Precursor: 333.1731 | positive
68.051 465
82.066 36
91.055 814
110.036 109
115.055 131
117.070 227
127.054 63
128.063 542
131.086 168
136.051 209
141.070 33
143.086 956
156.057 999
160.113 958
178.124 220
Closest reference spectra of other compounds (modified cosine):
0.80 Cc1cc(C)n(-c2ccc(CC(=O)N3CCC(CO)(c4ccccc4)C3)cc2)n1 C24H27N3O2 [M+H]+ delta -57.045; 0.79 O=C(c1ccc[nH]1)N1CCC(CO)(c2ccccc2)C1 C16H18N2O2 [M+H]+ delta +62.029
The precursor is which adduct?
[M+H]+
Possible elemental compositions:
C17H21FN4O2 (+2.9 ppm), C9H26ClFN8S (-4.7 ppm), C20H28S2 (+7.8 ppm), C11H26ClFN4O4 (+9.5 ppm); 39 CHNOPSFCl formulas within 10 ppm
What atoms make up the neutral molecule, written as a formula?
C17H21FN4O2
What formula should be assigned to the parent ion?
C17H22FN4O2+
Give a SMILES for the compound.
O=C(Nc1ccn(CCF)n1)N1CC(O)C(Cc2ccccc2)C1
MS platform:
Bruker timsTOF Pro 2
Energy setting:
40 eV
Collision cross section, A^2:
180.1
